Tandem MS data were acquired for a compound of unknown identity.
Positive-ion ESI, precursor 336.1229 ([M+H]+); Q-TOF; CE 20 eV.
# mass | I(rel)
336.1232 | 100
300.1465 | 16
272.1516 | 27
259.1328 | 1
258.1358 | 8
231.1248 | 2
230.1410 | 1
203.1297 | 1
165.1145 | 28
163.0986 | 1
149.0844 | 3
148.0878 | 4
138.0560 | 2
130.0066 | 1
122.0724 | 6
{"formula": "C15H18ClN5O2", "smiles": "Cc1noc(Cl)c1CCC(=O)N1CCN(c2ncccn2)CC1", "name": "3-(5-chloro-3-methyl-1,2-oxazol-4-yl)-1-[4-(pyrimidin-2-yl)piperazin-1-yl]propan-1-one"}
